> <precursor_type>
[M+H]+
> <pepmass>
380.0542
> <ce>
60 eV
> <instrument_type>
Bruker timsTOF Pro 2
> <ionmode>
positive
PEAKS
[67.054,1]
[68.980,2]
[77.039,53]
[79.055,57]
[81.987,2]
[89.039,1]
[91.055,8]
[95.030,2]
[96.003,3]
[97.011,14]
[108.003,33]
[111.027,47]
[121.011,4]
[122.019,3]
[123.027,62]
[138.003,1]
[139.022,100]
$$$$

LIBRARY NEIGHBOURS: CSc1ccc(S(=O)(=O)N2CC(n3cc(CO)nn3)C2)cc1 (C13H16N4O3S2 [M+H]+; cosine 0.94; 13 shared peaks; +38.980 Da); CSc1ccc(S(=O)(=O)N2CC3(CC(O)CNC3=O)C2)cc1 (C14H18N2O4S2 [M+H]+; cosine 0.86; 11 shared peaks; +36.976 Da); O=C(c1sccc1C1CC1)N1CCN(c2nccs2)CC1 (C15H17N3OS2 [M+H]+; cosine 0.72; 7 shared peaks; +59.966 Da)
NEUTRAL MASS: 379.0461
FORMULA: C16H14FN3O3S2
FRAGMENTS: 123.027 C7H7S+; 111.027 C6H7S+; 79.055 C6H7+
SMILES: CSc1ccc(S(=O)(=O)NCc2noc(-c3cccc(F)c3)n2)cc1
